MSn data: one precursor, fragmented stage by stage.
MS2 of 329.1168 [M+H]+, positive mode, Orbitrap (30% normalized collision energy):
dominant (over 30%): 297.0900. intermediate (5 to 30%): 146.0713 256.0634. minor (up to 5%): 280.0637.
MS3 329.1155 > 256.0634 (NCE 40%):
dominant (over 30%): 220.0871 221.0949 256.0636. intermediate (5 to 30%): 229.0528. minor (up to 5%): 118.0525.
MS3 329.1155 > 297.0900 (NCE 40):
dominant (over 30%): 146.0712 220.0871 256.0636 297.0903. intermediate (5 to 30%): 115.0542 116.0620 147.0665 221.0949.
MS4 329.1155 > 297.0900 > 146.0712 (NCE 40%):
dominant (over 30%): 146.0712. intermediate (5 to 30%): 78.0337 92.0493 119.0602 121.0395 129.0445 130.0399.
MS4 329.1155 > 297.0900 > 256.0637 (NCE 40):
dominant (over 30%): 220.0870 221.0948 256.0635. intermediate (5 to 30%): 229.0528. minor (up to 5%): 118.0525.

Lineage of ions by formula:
C17H18ClN4O+ -(CH4O)-> C16H14ClN4+ -(C2H3N)-> C14H11ClN3+
Elemental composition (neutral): C17H17ClN4O
Best-matching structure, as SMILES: COC(C)(CNc1ncnc2cnccc12)c1cccc(Cl)c1
